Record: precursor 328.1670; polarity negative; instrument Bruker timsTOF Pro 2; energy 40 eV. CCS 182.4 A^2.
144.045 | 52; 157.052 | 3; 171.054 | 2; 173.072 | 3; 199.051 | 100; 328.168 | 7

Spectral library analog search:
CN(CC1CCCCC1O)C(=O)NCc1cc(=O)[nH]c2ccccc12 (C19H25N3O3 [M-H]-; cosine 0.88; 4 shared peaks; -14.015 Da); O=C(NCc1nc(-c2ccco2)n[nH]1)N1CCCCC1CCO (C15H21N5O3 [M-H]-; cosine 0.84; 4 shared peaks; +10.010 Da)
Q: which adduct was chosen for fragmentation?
[M-H]-
Formula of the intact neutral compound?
C18H23N3O3
What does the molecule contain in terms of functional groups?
urea, benzene ring, pyridine, morpholine
What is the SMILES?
CCCC1CN(C(=O)NCc2cc(=O)[nH]c3ccccc23)CCO1
